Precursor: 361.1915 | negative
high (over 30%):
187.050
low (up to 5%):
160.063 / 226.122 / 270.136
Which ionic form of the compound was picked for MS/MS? [M-H]-. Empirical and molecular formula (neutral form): C23H26N2O2. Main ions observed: 270.136 C16H18N2O2-; 187.050 C10H7N2O2-; 160.063 C9H8N2O-. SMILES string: O=C(Nc1ccc2c(c1)CCC(=O)N2Cc1ccccc1)C1CCCCC1. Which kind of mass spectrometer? Orbitrap ID-X. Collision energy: NCE 60%.
